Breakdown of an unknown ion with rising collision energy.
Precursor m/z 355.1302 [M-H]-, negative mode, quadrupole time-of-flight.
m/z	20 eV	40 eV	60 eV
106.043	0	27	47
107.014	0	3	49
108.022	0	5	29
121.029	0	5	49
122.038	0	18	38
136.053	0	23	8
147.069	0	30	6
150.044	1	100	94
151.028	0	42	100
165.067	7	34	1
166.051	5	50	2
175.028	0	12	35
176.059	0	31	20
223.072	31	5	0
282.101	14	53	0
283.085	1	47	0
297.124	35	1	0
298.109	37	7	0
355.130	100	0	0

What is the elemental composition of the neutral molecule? C19H20N2O5. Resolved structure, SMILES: COc1cc(C(=O)NC2COc3ccccc3C2)ccc1OCC(N)=O. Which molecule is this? 4-(carbamoylmethoxy)-N-(3,4-dihydro-2H-1-benzopyran-3-yl)-3-methoxybenzamide.
